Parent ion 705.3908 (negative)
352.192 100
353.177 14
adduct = [2M-H]-
formula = C22H27NO3
instrument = Bruker timsTOF Pro 2
collision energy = 40 eV
ccs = 269.6
